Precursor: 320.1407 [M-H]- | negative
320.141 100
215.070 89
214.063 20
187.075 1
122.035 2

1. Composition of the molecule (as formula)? C19H19N3O2
2. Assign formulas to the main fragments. 215.070 C11H9N3O2-, 214.063 C11H8N3O2-
3. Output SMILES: C(Oc1cccc(C(=O)Nc2cc(C)n[nH]2)c1)c1cccc(C)c1
4. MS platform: Bruker timsTOF Pro 2
5. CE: 20 eV
6. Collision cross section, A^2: 188.5
